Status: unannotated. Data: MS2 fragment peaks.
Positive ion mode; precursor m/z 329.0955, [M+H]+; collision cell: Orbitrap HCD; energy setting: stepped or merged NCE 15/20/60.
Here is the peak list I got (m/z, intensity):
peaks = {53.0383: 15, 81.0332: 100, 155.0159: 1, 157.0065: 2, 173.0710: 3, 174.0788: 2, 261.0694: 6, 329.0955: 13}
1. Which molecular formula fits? C17H16N2O3S
2. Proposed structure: Cc1ccc(S(=O)(=O)N(Cc2ccco2)c2ccccn2)cc1
